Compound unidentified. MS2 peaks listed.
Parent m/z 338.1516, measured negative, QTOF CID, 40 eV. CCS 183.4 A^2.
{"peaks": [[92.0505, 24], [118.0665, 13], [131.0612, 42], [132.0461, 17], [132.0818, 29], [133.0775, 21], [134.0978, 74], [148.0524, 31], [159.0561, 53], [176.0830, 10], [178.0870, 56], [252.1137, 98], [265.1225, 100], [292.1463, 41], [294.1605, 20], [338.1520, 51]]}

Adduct [M-H]- -> M = 338.1516 + 1.0073 = 339.1589 Da
A 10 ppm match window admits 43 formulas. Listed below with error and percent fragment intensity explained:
C19H21N3O3 +1.7 ppm, 100%
C15H25F3NO2P +4.1 ppm, 87%
C13H22N7O2P +4.8 ppm, 100%
C17H18FN7 -5.6 ppm, 97%
C12H18FN9O2 +6.3 ppm, 100%
Tie-break: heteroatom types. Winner C19H21N3O3 (+1.7 ppm, RDBE 11); runner-up C13H22N7O2P needs more element kinds.
Annotated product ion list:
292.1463 C18H18N3O-, loss of formic acid (or H2O + CO) (CH2O2)
252.1137 C15H14N3O-, loss of C4H6O2
178.0870 C10H12NO2-, loss of C9H8N2O
159.0561 C9H7N2O-, loss of C10H13NO2
148.0524 C7H6N3O-, loss of C12H14O2
134.0978 C9H12N-, loss of C10H8N2O3
131.0612 C8H7N2-, loss of C11H13NO3
Fragmentation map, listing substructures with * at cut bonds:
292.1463 *C(C)Cc1ccc(NC(=O)C2CCc3ncncc3C2)cc1
252.1137 *c1ccc(NC(=O)C2CCc3ncncc3C2)cc1
178.0870 *Nc1ccc(CC(C)C(=O)O)cc1
159.0561 *C(=O)C1CCc2ncncc2C1
Formula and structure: C19H21N3O3; CC(Cc1ccc(NC(=O)C2CCc3ncncc3C2)cc1)C(=O)O
